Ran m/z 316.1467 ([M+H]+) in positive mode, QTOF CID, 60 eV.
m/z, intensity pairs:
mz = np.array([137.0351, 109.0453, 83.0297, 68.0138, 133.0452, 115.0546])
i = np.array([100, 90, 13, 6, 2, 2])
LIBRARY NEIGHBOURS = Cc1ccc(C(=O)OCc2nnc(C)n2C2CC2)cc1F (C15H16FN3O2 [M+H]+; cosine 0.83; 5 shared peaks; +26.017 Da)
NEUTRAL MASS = 315.1383
FORMULA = C17H18FN3O2
FRAGMENTS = 137.0351 C6H5N2O2+, 109.0453 C7H6F+
GROUPS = amide, benzene ring, pyrazole, aryl fluoride
SMILES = O=C(NCC1(c2cccc(F)c2)CCC1)c1cc2n(n1)CCO2
